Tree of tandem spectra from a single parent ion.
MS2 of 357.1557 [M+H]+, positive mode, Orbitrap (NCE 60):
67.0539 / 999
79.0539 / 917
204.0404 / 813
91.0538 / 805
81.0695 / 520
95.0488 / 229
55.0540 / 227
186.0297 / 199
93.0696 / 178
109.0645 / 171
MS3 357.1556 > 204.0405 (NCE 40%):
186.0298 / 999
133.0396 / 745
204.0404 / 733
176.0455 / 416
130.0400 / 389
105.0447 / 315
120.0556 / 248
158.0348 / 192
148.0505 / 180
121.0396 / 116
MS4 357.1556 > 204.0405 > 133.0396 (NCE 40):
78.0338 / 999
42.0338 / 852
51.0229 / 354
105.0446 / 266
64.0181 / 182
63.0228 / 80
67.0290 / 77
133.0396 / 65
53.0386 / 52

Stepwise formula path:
C18H21N4O4+ -(C9H15NO)-> C9H6N3O3+
FORMULA	C18H20N4O4
SMILES	c1(=O)[nH]c(=O)c2c(C)cc(C(=O)NC3C4CCOC4C34CCC4)nc2[nH]1
